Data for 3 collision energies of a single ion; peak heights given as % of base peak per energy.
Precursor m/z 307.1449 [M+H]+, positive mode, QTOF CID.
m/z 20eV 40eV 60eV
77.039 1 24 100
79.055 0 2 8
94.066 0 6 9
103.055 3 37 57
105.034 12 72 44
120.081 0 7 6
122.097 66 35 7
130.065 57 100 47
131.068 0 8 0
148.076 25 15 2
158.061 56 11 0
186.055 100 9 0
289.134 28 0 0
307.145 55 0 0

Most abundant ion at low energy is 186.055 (C11H8NO2+); at high energy it is 77.039 (C6H5+).
fragments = 289.134 C19H17N2O+; 186.055 C11H8NO2+; 158.061 C10H8NO+; 148.076 C9H10NO+; 130.065 C9H8N+; 122.097 C8H12N+; 105.034 C7H5O+; 103.055 C8H7+
formula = C19H18N2O2
smiles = CCc1ccccc1NC(=O)Cc1cc(-c2ccccc2)on1
name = N-(2-ethylphenyl)-2-(5-phenyl-1,2-oxazol-3-yl)acetamide
